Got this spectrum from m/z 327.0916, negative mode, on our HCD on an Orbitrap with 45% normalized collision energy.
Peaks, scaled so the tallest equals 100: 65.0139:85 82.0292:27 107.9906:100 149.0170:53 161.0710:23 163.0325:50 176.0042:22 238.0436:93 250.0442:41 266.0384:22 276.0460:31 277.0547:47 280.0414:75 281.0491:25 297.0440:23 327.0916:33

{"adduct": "[M-H]-", "neutral_mass": "328.0994", "precursor_ion": "C16H15N4O2S-", "formula": "C16H16N4O2S", "smiles": "c1ccc(-c2cc(C(=O)N(C)Cc3cccnc3OC)n[nH]2)s1", "name": "N-[(2-METHOXYPYRIDIN-3-YL)METHYL]-N-METHYL-3-(THIOPHEN-2-YL)-1H-PYRAZOLE-5-CARBOXAMIDE"}
